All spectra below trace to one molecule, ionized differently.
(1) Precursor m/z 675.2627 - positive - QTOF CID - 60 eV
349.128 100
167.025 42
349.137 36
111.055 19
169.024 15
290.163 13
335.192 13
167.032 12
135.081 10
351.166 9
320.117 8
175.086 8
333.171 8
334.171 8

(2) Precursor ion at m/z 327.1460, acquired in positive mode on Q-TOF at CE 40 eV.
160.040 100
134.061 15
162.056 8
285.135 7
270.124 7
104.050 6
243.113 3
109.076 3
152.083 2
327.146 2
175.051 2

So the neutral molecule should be 326.1367 from 675.2627 as [2M+Na]+; 326.1387 from 327.1460 as [M+H]+.
{"formula": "C17H18N4O3", "fragments": "from the [2M+Na]+ precursor, 349.128 C17H18N4NaO3+; 175.086 C10H11N2O+; 167.025 C10H3N2O+; 111.055 C5H7N2O+", "smiles": "O=C(c1cc2nc(C)ccc2o1)N1CCCC(c2noc(C)n2)C1"}
